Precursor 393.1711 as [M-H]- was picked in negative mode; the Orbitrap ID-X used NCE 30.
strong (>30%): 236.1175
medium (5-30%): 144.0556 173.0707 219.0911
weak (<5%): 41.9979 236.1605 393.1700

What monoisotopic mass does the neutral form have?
394.1794
Fragment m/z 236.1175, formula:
C15H14N3-
Seeing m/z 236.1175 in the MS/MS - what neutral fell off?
C10H7NO
Which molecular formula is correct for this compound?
C25H22N4O
Q: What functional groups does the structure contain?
amide; benzene ring; indole; imidazole
What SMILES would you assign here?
O=C(Cn1ccc2ccccc21)NC(Cc1ccccc1)c1nc2ccccc2[nH]1
